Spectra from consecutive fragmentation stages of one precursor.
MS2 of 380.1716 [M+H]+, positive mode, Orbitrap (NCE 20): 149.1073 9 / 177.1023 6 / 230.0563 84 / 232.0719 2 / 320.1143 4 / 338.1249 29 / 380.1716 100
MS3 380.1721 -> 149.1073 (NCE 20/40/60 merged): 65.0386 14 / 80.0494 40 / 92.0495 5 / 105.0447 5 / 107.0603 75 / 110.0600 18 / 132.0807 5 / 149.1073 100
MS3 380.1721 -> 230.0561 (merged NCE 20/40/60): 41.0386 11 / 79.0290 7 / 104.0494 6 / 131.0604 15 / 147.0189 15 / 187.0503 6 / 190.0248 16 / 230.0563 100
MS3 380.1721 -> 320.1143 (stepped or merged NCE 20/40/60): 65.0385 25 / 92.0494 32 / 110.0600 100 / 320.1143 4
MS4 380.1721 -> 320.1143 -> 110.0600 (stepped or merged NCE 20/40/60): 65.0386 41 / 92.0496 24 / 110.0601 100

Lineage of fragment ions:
C20H22N5O3+ -(C11H9N3O3)-> C9H13N2+
C20H22N5O3+ -(C9H14N2)-> C11H8N3O3+
C20H22N5O3+ -(C3H8O)-> C17H14N5O2+
1. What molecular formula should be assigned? C20H21N5O3
2. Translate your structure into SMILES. CC(C)N(Cc1ccccn1)C(=O)c1cnc2c(c1)c(=O)[nH]c(=O)n2C1CC1
